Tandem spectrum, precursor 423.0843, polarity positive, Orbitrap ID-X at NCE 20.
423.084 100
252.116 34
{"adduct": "[M+H]+", "formula": "C18H23BrN4OS", "smiles": "CCn1c(SCC(=O)Nc2ccc(Br)cc2)nnc1C1CCCCC1"}
